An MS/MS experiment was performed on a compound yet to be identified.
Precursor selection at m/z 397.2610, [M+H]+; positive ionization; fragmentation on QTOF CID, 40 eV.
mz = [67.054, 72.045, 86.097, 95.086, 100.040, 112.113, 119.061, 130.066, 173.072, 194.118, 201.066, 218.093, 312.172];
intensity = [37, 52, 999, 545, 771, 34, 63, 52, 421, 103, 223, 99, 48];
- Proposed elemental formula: C23H32N4O2
- Which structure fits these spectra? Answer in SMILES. O=C(CCc1nc(-c2ccccc2)no1)NCC1(N2CCCCC2)CCCCC1
